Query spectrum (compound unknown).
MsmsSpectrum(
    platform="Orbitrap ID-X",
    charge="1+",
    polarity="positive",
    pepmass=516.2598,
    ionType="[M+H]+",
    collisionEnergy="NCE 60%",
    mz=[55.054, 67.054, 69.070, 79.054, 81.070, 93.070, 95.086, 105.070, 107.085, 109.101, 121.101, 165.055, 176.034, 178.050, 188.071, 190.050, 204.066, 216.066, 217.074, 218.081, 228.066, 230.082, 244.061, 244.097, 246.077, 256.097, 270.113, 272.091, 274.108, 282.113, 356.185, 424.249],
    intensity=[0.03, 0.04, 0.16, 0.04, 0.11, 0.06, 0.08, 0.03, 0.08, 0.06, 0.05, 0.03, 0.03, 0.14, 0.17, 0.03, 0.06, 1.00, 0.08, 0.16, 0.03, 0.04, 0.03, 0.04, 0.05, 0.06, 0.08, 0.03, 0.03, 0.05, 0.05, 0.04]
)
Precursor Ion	C28H38NO8+
Formula	C28H37NO8
Rdbe	11
Smiles	C1(O)Cc2c(O)cc3c(c2OC1(C)CCC=C(C)CCC=C(C)C)CN(C(CCC(=O)O)C(=O)O)C3=O
